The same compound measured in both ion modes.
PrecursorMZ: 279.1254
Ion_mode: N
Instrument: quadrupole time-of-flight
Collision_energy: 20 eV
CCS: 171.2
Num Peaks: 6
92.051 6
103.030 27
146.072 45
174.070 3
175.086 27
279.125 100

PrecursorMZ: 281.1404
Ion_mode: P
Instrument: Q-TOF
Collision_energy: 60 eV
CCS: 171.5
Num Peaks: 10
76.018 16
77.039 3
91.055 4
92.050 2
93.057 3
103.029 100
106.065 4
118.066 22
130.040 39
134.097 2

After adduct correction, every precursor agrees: 280.1327 from 279.1254 as [M-H]-, 280.1331 from 281.1404 as [M+H]+.
FORMULA: C16H16N4O
FRAGMENTS: from the [M-H]- precursor, 175.086 C10H11N2O-; 146.072 C8H8N3-; 103.030 C6H3N2-; 92.051 C6H6N-
SMILES: CC(CNc1ccccc1)NC(=O)c1ccc(C#N)cn1
NAME: 5-cyano-N-[1-(phenylamino)propan-2-yl]pyridine-2-carboxamide
